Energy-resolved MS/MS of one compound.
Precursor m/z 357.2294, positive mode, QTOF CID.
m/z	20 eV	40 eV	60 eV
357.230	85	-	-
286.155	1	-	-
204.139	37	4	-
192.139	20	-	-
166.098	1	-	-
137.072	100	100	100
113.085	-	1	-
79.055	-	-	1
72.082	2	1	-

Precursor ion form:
[M+H]+
Neutral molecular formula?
C20H28N4O2
Predicted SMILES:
CCN1CCOC(CNC(=O)c2c(C)nn(C)c2C)C1c1ccccc1
